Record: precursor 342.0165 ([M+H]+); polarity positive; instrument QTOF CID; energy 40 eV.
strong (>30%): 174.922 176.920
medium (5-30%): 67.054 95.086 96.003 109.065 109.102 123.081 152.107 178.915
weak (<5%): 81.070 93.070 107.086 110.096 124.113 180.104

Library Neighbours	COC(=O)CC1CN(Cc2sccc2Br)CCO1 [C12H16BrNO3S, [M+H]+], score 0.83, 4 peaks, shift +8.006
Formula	C14H16BrNO2S
Rdbe	7
Name	2-[(5-bromothiophen-3-yl)methyl]-2-azaspiro[4.5]decane-1,3-dione
Smiles	O=C1CC2(CCCCC2)C(=O)N1Cc1csc(Br)c1
